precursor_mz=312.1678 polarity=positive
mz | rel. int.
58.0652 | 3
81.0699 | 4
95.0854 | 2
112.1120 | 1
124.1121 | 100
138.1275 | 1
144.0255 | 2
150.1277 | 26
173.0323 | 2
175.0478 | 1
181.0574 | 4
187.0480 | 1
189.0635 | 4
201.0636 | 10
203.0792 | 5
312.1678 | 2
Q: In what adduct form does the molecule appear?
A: [M+H]+
Q: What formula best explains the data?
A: C16H20F3N3
Q: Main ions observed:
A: 203.0792 C9H10F3N2+, 201.0636 C9H8F3N2+, 189.0635 C8H8F3N2+, 181.0574 C9H7F2N2+, 150.1277 C10H16N+, 124.1121 C8H14N+, 81.0699 C6H9+
Q: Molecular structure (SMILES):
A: FC(F)(F)c1cccnc1N1CC(N2CC3CCCC3C2)C1
Q: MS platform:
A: Orbitrap ID-X
Q: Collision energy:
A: 45% (normalized)
